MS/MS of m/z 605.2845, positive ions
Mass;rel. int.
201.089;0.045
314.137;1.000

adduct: [2M+Na]+
formula: C16H21NO4
smiles: Cc1ccc(CCC(=O)N2CCOCC2C(=O)O)c(C)c1
instrument: Bruker timsTOF Pro 2
collision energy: stepped 20/40/60 eV
ccs: 222.9
